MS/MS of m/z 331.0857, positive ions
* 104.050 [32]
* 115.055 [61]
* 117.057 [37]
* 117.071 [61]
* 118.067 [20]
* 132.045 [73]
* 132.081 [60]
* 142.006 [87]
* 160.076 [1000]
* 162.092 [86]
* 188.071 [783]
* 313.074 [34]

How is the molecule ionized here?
[M+H]+
Neutral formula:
C17H15ClN2O3
Main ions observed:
188.071 C11H10NO2+; 162.092 C10H12NO+; 160.076 C10H10NO+; 142.006 C6H5ClNO+; 132.081 C9H10N+; 132.045 C8H6NO+; 117.071 C9H9+; 115.055 C9H7+
What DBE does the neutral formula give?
11
Please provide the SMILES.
O=C(Nc1ccc(O)c(Cl)c1)c1cccc(N2CCCC2=O)c1
Instrument:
Bruker timsTOF Pro 2
Which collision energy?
40 eV
CCS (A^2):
182.0
